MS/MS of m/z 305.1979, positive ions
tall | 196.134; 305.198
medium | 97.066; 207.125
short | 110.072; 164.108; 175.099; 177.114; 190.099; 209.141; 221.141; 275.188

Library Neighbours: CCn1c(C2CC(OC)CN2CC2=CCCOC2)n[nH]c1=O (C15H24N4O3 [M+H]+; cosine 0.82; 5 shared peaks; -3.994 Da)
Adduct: [M+H]+
Formula: C16H24N4O2
Precursor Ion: C16H25N4O2+
Fragments: 207.125 C10H15N4O+, 196.134 C11H18NO2+, 97.066 C6H9O+
Smiles: COC1CC(c2nc(C3CC3)n[nH]2)N(CC2=CCCOC2)C1
Instrument: Bruker timsTOF Pro 2
Collision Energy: 20 eV
Ccs: 173.8
